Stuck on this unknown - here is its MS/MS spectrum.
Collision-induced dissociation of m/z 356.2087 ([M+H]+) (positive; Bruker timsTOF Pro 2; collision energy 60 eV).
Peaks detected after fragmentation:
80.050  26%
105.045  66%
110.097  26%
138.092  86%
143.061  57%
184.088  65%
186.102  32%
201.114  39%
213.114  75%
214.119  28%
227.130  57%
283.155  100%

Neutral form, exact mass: 355.2008. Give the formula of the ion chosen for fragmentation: C19H26N5O2+. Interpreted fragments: 283.155 C16H19N4O+, 227.130 C13H15N4+, 213.114 C12H13N4+, 201.114 C11H13N4+, 184.088 C11H10N3+, 143.061 C9H7N2+, 138.092 C8H12NO+, 105.045 C6H5N2+. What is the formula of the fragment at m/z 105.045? C6H5N2+. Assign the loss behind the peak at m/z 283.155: C3H7NO. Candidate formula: C19H25N5O2. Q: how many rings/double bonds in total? 10. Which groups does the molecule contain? amide; alcohol; aniline nitrogen; pyridine; piperidine; pyrimidine. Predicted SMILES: CNC(=O)CC1(O)CCCN(c2nc(-c3cccnc3)nc(C)c2C)C1.
